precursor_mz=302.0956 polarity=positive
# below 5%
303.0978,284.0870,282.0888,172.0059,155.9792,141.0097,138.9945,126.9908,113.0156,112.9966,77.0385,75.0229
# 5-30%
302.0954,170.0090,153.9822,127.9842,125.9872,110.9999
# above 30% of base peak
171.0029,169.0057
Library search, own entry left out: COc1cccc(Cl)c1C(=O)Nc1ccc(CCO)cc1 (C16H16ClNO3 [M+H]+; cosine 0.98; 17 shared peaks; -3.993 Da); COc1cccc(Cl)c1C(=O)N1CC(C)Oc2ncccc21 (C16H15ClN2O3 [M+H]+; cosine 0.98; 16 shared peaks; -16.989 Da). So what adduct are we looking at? [M+H]+. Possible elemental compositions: C14H17ClFNO3 (+0.7 ppm), C13H17FNO4P (+1.3 ppm), C8H12FN9OS (+4.5 ppm), C10H10F3N7O (-5.2 ppm), C12H17Cl2N5 (+7.4 ppm); 44 CHNOPSFCl formulas within 10 ppm. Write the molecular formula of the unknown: C14H17ClFNO3. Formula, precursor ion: C14H18ClFNO3+. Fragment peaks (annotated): 125.9872 C6H3ClO+; 110.9999 C6H4Cl+; 75.0229 C6H3+. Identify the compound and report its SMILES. COc1cccc(Cl)c1C(=O)N1CCCC(F)(CO)C1. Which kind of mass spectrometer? Bruker timsTOF Pro 2. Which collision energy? stepped 20/40/60 eV. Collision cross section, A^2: 160.1.
